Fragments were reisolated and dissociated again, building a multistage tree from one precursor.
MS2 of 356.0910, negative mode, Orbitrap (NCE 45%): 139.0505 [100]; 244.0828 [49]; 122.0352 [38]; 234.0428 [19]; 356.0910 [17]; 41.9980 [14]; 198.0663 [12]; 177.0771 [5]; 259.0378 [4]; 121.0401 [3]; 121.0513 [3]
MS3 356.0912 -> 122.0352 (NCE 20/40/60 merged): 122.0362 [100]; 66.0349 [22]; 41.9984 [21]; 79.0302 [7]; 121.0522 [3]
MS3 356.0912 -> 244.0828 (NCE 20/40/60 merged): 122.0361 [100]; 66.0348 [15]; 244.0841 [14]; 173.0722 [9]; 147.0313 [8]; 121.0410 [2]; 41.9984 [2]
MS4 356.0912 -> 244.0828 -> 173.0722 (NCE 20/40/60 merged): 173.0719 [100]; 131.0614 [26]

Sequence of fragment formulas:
C17H15ClN5O2- -(C12H11ClN2O)-> C5H4N3O-
C17H15ClN5O2- -(C6H5Cl)-> C11H10N5O2-
How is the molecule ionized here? [M-H]-
Molecular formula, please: C17H16ClN5O2
Output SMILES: Cc1cc(NC(=O)c2ccccc2Cl)n(-c2nc(=O)c(C)c(C)[nH]2)n1
